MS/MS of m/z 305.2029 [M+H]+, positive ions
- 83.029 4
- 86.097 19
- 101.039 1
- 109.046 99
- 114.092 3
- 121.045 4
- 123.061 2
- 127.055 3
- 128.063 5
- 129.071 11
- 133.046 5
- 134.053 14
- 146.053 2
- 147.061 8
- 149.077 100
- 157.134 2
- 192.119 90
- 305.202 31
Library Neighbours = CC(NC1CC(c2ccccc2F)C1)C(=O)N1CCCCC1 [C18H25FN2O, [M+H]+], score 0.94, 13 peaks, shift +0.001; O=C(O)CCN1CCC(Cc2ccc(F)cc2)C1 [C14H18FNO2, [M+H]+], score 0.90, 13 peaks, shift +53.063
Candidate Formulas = C18H25FN2O (+1.7 ppm), C16H30FO2P (-3.7 ppm), C17H30ClFO (-4.3 ppm), C10H24N8O3 (-5.0 ppm), C11H22F2N8 (+6.8 ppm); 13 CHNOPSFCl formulas within 10 ppm
Formula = C18H25FN2O
Fragments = 192.119 C12H15FN+, 149.077 C10H10F+, 147.061 C10H8F+, 134.053 C9H7F+, 133.046 C9H6F+, 121.045 C8H6F+, 109.046 C7H6F+, 86.097 C5H12N+
Diagnostic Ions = 109.046 = fluorobenzyl
Smiles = CC(NC1CC(c2ccc(F)cc2)C1)C(=O)N1CCCCC1
Instrument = Bruker timsTOF Pro 2
Collision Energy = stepped 20/40/60 eV
Ccs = 179.8
